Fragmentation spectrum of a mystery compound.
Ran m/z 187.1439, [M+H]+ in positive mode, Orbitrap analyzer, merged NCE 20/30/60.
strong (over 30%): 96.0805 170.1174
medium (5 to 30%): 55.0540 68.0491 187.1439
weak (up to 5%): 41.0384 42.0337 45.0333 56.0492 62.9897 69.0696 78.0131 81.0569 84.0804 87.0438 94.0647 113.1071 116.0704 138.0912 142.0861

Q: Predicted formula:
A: C9H18N2O2
Q: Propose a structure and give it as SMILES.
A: COC(=O)CCN1CCCC(N)C1
